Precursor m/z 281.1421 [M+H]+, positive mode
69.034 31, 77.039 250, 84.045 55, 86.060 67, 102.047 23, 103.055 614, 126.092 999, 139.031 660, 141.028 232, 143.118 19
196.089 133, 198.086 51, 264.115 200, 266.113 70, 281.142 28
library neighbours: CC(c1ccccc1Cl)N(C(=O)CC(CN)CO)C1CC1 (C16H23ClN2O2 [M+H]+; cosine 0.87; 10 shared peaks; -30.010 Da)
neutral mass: 280.1342
formula: C15H21ClN2O
smiles: C(CCN)C(=O)N(C1CC1)C(C)c1ccccc1Cl
name: 4-amino-N-[1-(2-chlorophenyl)ethyl]-N-cyclopropylbutanamide
instrument: Bruker timsTOF Pro 2
collision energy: stepped 20/40/60 eV
ccs: 164.9
